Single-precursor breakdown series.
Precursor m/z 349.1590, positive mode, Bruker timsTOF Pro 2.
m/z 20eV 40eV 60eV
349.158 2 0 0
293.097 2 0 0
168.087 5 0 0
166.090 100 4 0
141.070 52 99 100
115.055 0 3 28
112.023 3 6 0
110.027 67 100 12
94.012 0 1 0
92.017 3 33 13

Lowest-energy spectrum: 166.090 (C6H16NO2S+) on top. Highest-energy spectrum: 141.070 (C11H9+) on top.
adduct: [M+H]+
formula: C18H24N2O3S
smiles: CC(C)(C)S(=O)(=O)CCNC(=O)NCc1ccc2ccccc2c1
